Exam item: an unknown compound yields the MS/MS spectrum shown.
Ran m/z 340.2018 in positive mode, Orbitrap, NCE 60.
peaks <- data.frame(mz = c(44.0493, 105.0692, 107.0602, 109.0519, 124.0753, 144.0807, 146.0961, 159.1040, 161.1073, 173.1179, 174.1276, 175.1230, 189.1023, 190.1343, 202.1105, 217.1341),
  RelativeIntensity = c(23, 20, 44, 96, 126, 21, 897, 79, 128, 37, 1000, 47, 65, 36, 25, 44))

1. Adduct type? [M+H]+
2. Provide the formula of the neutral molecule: C20H25N3O2
3. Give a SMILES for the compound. COc1ccccc1NC(=O)NCCc1ccc2c(c1)CCCN2C
